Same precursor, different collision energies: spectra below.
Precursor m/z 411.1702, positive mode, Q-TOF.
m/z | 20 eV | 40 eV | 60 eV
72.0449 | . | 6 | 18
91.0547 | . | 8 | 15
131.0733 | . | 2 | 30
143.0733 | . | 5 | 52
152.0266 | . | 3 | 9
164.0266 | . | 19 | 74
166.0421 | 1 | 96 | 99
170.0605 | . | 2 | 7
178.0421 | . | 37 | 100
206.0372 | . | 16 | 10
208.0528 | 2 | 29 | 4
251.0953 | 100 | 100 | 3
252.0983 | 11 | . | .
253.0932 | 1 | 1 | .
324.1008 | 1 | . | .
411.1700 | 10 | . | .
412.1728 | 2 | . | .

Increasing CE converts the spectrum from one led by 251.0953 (C13H16ClN2O+) to one led by 178.0421 (C10H9ClN+).
ADDUCT: [M+H]+
FORMULA: C21H23ClN6O
SMILES: CN(C)C(=O)CC1CN(Cc2nnnn2Cc2ccccc2)c2ccc(Cl)cc21
